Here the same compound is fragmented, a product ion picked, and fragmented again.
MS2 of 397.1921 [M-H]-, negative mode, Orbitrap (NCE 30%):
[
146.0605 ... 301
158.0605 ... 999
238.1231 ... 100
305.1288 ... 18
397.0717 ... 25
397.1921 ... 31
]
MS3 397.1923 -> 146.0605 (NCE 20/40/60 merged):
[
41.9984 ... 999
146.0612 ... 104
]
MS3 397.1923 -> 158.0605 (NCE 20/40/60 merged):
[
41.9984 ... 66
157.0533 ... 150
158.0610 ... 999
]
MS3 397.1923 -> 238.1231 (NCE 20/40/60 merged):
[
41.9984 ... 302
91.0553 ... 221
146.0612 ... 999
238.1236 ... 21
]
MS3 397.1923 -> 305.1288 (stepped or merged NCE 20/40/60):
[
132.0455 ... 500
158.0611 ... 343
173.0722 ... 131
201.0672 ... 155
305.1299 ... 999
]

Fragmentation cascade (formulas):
C26H25N2O2- -(C17H17NO)-> C9H8NO-
C26H25N2O2- -(C16H17NO)-> C10H8NO-
C26H25N2O2- -(C10H9NO)-> C16H16NO-
C26H25N2O2- -(C7H8)-> C19H17N2O2-
{"formula": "C26H26N2O2", "smiles": "O=C(NC(C)c1ccc2c(c1)CC(=O)N2)C(Cc1ccccc1)Cc1ccccc1"}
